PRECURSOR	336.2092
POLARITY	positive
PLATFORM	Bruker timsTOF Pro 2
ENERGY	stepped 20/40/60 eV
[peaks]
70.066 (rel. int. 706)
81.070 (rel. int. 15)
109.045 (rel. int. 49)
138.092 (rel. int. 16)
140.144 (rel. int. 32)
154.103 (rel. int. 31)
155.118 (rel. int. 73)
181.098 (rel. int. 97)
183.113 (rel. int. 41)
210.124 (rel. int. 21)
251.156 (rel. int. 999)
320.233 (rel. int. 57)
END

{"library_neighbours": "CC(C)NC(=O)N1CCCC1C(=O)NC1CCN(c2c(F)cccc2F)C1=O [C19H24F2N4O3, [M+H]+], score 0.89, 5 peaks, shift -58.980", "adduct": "[M+H]+", "formula": "C18H26FN3O2", "fragments": "251.156 C14H20FN2O+; 181.098 C9H13N2O2+; 155.118 C8H15N2O+; 109.045 C7H6F+; 70.066 C4H8N+", "smiles": "N(C(=O)N1CCCC1C(=O)NCCCc1cccc(F)c1)C(C)C"}
